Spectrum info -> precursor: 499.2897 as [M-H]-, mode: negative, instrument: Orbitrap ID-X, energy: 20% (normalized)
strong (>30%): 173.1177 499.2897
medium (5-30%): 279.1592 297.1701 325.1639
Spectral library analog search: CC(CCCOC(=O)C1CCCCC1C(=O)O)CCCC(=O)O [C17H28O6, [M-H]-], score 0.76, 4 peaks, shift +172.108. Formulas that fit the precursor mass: C31H40N4S (-0.8 ppm), C26H44O9 (-3.1 ppm), C23H38F6N4O (+4.0 ppm); 71 CHNOPSFCl formulas within 5 ppm. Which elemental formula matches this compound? C26H44O9. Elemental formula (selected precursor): C26H43O9-. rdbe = 5. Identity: Mupirocin. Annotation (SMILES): CC(=CC(=O)OCCCCCCCCC(=O)O)CC1OCC(CC2OC2C(C)C(C)O)C(O)C1O. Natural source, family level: Pseudomonadaceae.
